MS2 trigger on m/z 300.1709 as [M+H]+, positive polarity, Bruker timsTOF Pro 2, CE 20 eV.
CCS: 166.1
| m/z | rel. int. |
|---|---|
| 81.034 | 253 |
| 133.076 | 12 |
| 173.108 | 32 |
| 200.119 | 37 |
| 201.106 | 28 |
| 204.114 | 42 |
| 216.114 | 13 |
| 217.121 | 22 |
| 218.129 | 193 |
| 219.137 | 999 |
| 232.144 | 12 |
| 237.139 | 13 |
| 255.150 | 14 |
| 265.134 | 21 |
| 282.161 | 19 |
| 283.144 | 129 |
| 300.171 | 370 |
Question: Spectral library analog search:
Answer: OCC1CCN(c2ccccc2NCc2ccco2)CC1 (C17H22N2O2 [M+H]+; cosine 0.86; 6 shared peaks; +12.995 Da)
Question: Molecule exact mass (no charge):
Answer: 299.1634
Question: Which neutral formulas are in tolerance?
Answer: C17H21N3O2 (+0.8 ppm), C16H26ClNO2 (-5.3 ppm), C9H26ClN7S (-7.6 ppm); 23 CHNOPSFCl formulas within 10 ppm
Question: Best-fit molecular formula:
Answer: C17H21N3O2
Question: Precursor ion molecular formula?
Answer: C17H22N3O2+
Question: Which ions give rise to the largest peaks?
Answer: 283.144 C17H19N2O2+; 218.129 C12H16N3O+; 204.114 C11H14N3O+; 200.119 C12H14N3+; 173.108 C11H13N2+; 81.034 C5H5O+
Question: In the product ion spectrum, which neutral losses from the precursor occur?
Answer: H3N (ammonia) to 283.144
Question: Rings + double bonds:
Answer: 9
Question: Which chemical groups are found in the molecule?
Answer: amide, aniline nitrogen, benzene ring, piperidine, furan
Question: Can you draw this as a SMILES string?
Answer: NC(=O)C1CCN(c2ccccc2NCc2ccco2)CC1
Question: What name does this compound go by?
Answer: 1-(2-{[(furan-2-yl)methyl]amino}phenyl)piperidine-4-carboxamide
